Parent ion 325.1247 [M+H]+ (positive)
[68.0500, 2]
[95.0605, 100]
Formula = C13H17FN6OS
Precursor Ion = C13H18FN6OS+
Fragments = 95.0605 C5H7N2+
Groups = amide; tertiary amine; pyrrolidine; pyrazole
Smiles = Cn1cc(CN2CC(F)CC2CNC(=O)c2cnns2)cn1
Instrument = Bruker timsTOF Pro 2
Collision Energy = 60 eV
Ccs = 172.4
